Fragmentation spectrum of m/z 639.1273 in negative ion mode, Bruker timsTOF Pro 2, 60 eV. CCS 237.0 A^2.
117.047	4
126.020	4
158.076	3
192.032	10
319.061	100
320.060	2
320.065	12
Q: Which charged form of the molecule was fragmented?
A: [2M-H]-
Q: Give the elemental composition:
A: C14H13ClN4O3
Q: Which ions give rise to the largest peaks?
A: 319.061 C14H12ClN4O3-, 126.020 C5H4NO3-
Q: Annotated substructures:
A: carboxylic acid; amide; benzene ring; aryl chloride
Q: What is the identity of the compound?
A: 1-[1-(2-chlorophenyl)-5-methyl-1H-1,2,4-triazole-3-amido]cyclopropane-1-carboxylic acid
Q: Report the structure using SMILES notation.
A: Cc1nc(C(=O)NC2(C(=O)O)CC2)nn1-c1ccccc1Cl
